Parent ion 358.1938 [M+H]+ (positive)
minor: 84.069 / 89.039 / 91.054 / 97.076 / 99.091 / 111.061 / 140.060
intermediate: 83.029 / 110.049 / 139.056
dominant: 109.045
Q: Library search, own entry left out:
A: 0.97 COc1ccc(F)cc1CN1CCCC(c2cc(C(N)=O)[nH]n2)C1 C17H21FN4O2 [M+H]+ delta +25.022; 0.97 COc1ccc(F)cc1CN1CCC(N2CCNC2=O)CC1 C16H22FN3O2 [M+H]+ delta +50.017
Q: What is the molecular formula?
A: C20H24FN3O2
Q: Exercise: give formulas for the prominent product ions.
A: 139.056 C8H8FO+; 109.045 C7H6F+; 83.029 C5H4F+
Q: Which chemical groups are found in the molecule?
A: amide; methoxy; tertiary amine; benzene ring; piperazine; aryl fluoride
Q: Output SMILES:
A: COc1ccc(F)cc1CN1CCN(CC(=O)Nc2ccccc2)CC1
Q: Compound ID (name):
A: 2-{4-[(5-fluoro-2-methoxyphenyl)methyl]piperazin-1-yl}-N-phenylacetamide
Q: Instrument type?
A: Bruker timsTOF Pro 2
Q: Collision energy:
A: 60 eV
Q: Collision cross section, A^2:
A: 185.4
